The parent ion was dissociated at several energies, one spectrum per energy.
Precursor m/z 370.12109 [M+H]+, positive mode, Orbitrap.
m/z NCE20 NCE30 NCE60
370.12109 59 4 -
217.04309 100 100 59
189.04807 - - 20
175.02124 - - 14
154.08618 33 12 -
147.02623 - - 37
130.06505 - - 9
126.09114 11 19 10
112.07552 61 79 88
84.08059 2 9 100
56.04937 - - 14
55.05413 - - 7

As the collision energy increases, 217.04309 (C11H9N2OS+) gives way to 84.08059 (C5H10N+) as the dominant ion.
Fragments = 217.04309 C11H9N2OS+; 189.04807 C10H9N2S+; 154.08618 C8H12NO2+; 126.09114 C7H12NO+; 112.07552 C6H10NO+; 84.08059 C5H10N+; 56.04937 C3H6N+
Formula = C19H19N3O3S
Smiles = CC(=O)N1CCC(C(=O)Nc2nc(-c3cc4ccccc4o3)cs2)CC1
